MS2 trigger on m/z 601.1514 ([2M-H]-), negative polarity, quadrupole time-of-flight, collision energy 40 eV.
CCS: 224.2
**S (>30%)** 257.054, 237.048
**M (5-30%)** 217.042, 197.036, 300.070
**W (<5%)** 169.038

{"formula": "C11H10F3N5O2", "smiles": "O=C(CCC(F)(F)F)Nc1ccc(-n2nn[nH]c2=O)cc1", "name": "4,4,4-trifluoro-N-[4-(5-oxo-4,5-dihydro-1H-1,2,3,4-tetrazol-1-yl)phenyl]butanamide"}
